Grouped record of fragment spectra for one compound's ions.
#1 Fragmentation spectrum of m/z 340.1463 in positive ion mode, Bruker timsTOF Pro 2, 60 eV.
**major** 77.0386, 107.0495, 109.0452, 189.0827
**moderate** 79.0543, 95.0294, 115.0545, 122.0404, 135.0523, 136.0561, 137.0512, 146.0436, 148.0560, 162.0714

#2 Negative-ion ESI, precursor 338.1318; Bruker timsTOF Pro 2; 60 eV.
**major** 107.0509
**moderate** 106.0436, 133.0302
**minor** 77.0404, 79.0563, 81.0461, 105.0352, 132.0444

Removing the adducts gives 339.1390 from 340.1463 as [M+H]+, 339.1391 from 338.1318 as [M-H]-.
Q: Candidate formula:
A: C19H18FN3O2
Q: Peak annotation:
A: from the [M-H]- precursor, 133.0302 C8H5O2-
Q: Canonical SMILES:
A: O=C(Cc1ccccc1O)NCCc1ccn(-c2ccc(F)cc2)n1
Q: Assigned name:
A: N-{2-[1-(4-fluorophenyl)-1H-pyrazol-3-yl]ethyl}-2-(2-hydroxyphenyl)acetamide
